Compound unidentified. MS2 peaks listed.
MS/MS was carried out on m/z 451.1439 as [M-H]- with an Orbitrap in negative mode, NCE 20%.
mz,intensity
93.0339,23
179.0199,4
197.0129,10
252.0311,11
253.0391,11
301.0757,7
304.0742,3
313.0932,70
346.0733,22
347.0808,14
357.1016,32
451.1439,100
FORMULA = C23H24N4O4S
SMILES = Cn1c(=O)[nH]c(=O)c2c1nc(SCCc1ccccc1)n2CC(O)COc1ccccc1
